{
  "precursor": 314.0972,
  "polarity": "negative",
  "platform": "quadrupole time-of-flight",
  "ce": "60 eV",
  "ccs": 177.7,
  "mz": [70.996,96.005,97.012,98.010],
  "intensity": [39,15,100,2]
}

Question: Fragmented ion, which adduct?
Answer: [M-H]-
Question: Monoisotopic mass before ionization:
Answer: 315.1041
Question: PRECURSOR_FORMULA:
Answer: C16H16N3O2S-
Question: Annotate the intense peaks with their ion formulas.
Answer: 97.012 C5H5S-, 96.005 C5H4S-
Question: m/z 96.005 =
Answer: C5H4S-
Question: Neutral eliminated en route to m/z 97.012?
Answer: C11H11N3O2
Question: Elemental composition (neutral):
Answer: C16H17N3O2S
Question: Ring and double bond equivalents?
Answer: 10
Question: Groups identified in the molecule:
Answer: amide, pyridine, pyrrolidine, thiophene
Question: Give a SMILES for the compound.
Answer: Cc1ccsc1C(=O)NC1CCN(C(=O)c2ccccn2)C1
